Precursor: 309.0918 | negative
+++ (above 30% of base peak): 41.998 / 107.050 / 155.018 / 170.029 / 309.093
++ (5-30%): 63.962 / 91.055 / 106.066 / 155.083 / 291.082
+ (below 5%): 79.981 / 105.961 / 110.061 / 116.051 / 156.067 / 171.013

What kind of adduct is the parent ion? [M-H]-
Which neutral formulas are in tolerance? C14H18N2O4S (+1.1 ppm), C9H16ClF5N4 (+2.3 ppm), C19H15FO3 (-4.7 ppm), C13H23ClO4S (-4.8 ppm); 30 CHNOPSFCl formulas within 5 ppm
State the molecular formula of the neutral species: C14H18N2O4S
Which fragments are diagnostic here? 41.998 = cyanate
What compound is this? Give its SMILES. Cc1ccccc1S(=O)(=O)NC(=O)C1CCN(C)C(=O)C1
Instrument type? Orbitrap ID-X
Which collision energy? NCE 45%
